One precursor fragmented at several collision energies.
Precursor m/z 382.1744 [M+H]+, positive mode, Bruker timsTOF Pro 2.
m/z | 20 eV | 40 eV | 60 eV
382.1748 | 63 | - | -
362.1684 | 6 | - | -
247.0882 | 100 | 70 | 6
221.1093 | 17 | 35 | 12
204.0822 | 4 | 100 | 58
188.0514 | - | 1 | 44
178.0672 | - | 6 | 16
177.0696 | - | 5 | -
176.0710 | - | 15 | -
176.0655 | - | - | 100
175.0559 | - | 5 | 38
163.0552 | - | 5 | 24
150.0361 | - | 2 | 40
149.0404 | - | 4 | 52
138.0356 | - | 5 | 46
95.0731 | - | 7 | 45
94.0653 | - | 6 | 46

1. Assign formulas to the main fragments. 247.0882 C13H12FN2O2+; 204.0822 C12H11FNO+; 163.0552 C10H8FO+; 95.0731 C6H9N+; 94.0653 C6H8N+
2. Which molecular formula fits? C19H22F3N3O2
3. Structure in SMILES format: O=C(NCC1CCCC1(F)F)N1CCC(c2noc3cc(F)ccc23)CC1
